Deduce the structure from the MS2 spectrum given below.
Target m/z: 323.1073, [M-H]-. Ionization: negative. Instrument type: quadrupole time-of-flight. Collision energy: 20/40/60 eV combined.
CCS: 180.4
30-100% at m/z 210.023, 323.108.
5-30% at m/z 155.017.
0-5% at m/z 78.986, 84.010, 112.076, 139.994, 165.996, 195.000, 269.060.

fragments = 210.023 C9H8NO3S-, 155.017 C7H7O2S-, 139.994 C6H4O2S-
formula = C15H20N2O4S
rdbe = 7
groups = sulfone, urea, benzene ring, morpholine
smiles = C12CCC(CN(C(=O)NCc3ccc(S(C)(=O)=O)cc3)C1)O2
